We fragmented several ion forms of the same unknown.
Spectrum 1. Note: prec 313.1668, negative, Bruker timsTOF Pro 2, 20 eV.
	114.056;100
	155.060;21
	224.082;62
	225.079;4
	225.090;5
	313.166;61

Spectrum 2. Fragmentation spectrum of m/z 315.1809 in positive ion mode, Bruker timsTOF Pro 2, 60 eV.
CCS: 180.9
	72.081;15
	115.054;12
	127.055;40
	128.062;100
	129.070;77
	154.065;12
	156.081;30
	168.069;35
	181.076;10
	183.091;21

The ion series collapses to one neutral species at 314.1741 from 313.1668 as [M-H]-; 314.1736 from 315.1809 as [M+H]+.
{"formula": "C17H22N4O2", "fragments": "from the [M-H]- precursor, 225.079 C12H9N4O-, 224.082 C13H10N3O-, 155.060 C10H7N2-, 114.056 C5H8NO2-", "smiles": "CC(NC(=O)NCC(C)(C)O)c1ccc(-c2cncnc2)cc1", "name": "3-(2-hydroxy-2-methylpropyl)-1-{1-[4-(pyrimidin-5-yl)phenyl]ethyl}urea"}
